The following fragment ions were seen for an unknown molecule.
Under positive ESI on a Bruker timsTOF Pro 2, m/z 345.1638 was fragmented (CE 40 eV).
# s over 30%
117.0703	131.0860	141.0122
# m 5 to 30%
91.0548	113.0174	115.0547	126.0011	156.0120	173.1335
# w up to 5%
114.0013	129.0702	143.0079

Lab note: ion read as [M+H]+, so M = 345.1638 - 1.0073 = 344.1565 Da.
Against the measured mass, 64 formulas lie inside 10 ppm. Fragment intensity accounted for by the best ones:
C16H25FN2O3S -1.4 ppm, 100%
C19H24N2O2S +2.0 ppm, 99%
C14H25ClN6S +4.4 ppm, 99%
Product-ion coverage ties C19H24N2O2S with C16H25FN2O3S; formula assigned as C19H24N2O2S (+2.0 ppm, RDBE 9).
Peak-by-peak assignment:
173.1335 C13H17+, loss of C6H8N2O2S
156.0120 C6H6NO2S+, loss of C13H19N
141.0122 C5H5N2OS+, loss of C14H20O
131.0860 C10H11+, loss of C9H14N2O2S
117.0703 C9H9+, loss of C10H16N2O2S
113.0174 C4H5N2S+, loss of C15H20O2
91.0548 C7H7+, loss of C12H18N2O2S; benzyl/tropylium
Product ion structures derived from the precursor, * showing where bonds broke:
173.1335 *C1CC(C)(C)CCc2ccccc21
156.0120 *C(=O)c1scnc1COC
141.0122 *Cc1ncsc1C(=O)N*
91.0548 *Cc1ccccc1*
We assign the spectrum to N-{7,7-dimethyl-6,7,8,9-tetrahydro-5H-benzo[7]annulen-5-yl}-4-(methoxymethyl)-1,3-thiazole-5-carboxamide, formula C19H24N2O2S, SMILES O=C(NC1CC(C)(C)CCc2ccccc21)c1scnc1COC.
